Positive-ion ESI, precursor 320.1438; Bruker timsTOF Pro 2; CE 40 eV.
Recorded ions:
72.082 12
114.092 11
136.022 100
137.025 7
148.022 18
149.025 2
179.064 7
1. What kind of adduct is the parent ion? [M+H]+
2. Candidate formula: C16H21N3O2S
3. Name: N-[(1,3-benzothiazol-2-yl)methyl]-2-acetamido-N,3-dimethylbutanamide
4. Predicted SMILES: C(C)(C)C(NC(C)=O)C(=O)N(C)Cc1nc2ccccc2s1
